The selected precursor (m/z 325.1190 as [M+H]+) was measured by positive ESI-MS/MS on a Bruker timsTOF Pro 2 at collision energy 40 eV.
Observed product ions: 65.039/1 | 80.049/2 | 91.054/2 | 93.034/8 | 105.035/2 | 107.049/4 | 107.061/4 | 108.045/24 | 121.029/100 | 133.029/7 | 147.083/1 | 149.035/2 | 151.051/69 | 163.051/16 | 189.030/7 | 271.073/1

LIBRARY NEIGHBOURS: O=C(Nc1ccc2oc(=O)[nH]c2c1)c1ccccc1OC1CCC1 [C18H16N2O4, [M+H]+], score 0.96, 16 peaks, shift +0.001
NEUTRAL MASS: 324.1110
CANDIDATE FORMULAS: C18H16N2O4 (+2.2 ppm), C12H18F2N2O6 (-4.8 ppm), C19H17FN2S (+6.4 ppm); 62 CHNOPSFCl formulas within 10 ppm
FORMULA: C18H16N2O4
FRAGMENTS: 151.051 C7H7N2O2+; 121.029 C7H5O2+; 108.045 C6H6NO+
SMILES: O=C(Nc1ccc2oc(=O)[nH]c2c1)c1ccccc1OCC1CC1
